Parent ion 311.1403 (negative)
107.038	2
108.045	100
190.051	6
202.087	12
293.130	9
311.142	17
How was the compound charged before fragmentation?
[M-H]-
Based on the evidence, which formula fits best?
C18H20N2O3
Detected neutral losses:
H2O (water) to 293.130
Name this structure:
N-(2-hydroxyphenyl)-N'-(1-phenylethyl)butanediamide
Assigned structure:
CC(NC(=O)CCC(=O)Nc1ccccc1O)c1ccccc1
Instrument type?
Bruker timsTOF Pro 2
Collision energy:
20 eV
Collision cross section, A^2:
173.5
